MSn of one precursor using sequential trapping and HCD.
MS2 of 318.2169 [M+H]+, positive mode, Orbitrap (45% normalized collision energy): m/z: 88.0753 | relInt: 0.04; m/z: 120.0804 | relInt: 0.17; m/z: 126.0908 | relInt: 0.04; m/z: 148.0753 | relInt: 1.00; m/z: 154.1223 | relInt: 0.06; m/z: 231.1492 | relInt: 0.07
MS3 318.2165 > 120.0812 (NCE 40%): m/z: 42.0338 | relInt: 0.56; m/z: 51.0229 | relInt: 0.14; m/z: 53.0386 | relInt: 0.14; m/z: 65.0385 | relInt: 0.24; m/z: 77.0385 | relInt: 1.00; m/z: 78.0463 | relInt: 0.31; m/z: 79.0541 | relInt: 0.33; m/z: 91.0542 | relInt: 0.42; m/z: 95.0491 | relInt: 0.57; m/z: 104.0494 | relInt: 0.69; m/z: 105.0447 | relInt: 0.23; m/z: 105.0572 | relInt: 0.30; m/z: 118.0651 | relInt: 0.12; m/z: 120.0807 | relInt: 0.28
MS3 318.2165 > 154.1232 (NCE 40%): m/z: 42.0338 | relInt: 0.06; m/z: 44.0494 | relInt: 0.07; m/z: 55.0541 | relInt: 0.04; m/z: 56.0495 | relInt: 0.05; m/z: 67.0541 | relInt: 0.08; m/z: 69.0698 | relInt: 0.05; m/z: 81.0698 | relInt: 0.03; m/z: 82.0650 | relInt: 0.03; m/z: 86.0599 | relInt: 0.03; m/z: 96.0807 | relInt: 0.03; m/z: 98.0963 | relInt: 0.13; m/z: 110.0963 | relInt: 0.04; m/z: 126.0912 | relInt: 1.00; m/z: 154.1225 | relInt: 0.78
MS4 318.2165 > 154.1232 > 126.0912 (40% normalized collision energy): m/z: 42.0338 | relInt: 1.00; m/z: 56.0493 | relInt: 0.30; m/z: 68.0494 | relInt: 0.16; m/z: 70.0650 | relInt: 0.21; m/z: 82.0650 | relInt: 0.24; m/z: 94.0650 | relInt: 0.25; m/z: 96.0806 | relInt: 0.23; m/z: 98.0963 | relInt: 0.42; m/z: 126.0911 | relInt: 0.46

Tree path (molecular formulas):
C18H28N3O2+ -(C10H18N2O2)-> C8H10N+
C18H28N3O2+ -(C9H12N2O)-> C9H16NO+ -(C2H4)-> C7H12NO+
Formula	C18H27N3O2
Smiles	c1c(C(=O)NCC2(N3CCOCC3)CCC2)cccc1N(C)C
